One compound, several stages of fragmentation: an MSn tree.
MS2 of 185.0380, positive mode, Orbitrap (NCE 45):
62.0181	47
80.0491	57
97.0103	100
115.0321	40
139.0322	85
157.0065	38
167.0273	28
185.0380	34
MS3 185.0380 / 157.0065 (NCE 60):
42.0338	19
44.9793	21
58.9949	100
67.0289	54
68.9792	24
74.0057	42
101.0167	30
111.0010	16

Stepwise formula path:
C7H9N2O2S+, minus C2H4 gives C5H5N2O2S+
Question: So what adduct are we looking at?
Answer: [M+H]+
Question: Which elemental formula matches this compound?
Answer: C7H8N2O2S
Question: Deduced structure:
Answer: c1(C2CC2)nc(N)sc1C(=O)O
